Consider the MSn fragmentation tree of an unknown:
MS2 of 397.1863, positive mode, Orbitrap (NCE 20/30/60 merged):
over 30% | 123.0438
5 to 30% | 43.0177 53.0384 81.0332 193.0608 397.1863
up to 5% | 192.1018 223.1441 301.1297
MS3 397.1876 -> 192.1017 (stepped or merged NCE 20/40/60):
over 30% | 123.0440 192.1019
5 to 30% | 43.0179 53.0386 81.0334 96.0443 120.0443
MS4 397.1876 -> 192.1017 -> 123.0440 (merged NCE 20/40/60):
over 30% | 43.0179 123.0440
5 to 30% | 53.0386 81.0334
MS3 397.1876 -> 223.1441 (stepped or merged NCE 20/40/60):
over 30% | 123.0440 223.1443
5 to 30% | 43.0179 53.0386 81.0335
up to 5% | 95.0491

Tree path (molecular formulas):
C21H25N4O4+ -(C10H11N3O2)-> C11H14NO2+ -(C4H7N)-> C7H7O2+
C21H25N4O4+ -(C9H6N2O2)-> C12H19N2O2+
Question: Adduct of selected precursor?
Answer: [M+H]+
Question: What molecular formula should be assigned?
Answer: C21H24N4O4
Question: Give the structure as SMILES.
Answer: CN(C(=O)c1cc(-c2ccc(C)o2)n[nH]1)C1CCN(C(=O)c2cc(C)oc2C)C1
Question: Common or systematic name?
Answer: N-[1-(2,5-dimethylfuran-3-carbonyl)pyrrolidin-3-yl]-N-methyl-3-(5-methylfuran-2-yl)-1H-pyrazole-5-carboxamide
